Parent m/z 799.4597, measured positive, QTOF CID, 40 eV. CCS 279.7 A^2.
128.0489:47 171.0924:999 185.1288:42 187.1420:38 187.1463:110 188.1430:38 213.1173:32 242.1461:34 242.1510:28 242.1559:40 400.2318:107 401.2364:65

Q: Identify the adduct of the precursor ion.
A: [2M+H]+
Q: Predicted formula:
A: C21H29N5O3
Q: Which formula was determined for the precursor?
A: C42H59N10O6+
Q: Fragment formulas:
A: 185.1288 C9H17N2O2+; 171.0924 C11H11N2+; 128.0489 C9H6N+
Q: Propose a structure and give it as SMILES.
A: Cc1nn(-c2ccccc2)cc1CNC(=O)N1CCCC(O)(CC(=O)N(C)C)C1
